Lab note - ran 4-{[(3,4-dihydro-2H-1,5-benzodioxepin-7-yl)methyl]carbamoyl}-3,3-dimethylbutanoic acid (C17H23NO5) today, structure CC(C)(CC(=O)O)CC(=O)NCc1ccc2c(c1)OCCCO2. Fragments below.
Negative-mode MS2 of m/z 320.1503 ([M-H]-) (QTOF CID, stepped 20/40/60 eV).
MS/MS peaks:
INTENSE, above 30% of base peak: 276.1620 [C16H22NO3-],320.1512 [C17H22NO5-] | MODERATE, 5-30%: 158.0616 [C10H8NO-],160.0771 [C10H10NO-],176.0727 [C10H10NO2-],178.0871 [C10H12NO2-],260.1297 [C15H18NO3-],302.1415 [C17H20NO4-] | FAINT, below 5%: 97.0668 [C6H9O-],114.0919 [C6H12NO-],146.0606 [C9H8NO-],220.0980 [C12H14NO3-],231.1265,246.1505 [C15H20NO2-],258.1496 [C16H20NO2-]
